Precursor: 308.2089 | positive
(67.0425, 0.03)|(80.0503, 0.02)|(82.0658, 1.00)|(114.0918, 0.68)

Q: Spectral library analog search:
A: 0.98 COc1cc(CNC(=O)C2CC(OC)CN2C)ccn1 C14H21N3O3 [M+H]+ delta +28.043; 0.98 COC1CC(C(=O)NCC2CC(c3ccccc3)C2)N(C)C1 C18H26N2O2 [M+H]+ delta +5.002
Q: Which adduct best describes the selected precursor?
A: [M+H]+
Q: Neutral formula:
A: C15H25N5O2
Q: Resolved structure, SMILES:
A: COC1CC(C(=O)N2CCN(c3cc(C)[nH]n3)CC2)N(C)C1
Q: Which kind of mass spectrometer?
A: Bruker timsTOF Pro 2
Q: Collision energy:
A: 40 eV
Q: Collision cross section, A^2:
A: 177.2
